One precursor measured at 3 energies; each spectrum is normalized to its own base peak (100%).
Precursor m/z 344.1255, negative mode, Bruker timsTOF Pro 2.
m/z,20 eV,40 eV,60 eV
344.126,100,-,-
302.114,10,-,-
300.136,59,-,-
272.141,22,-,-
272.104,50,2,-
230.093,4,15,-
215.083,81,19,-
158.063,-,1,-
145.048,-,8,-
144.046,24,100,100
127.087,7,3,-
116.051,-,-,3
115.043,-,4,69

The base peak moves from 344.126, C17H18N3O5-, at the lowest energy to 144.046, C9H6NO-, at the highest.
What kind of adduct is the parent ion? [M-H]-. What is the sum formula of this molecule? C17H19N3O5. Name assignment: 2-[N-(2-acetamidoethyl)-1-[4-(1,3-oxazol-5-yl)phenyl]formamido]propanoic acid. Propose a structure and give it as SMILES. CC(=O)NCCN(C(=O)c1ccc(-c2cnco2)cc1)C(C)C(=O)O.
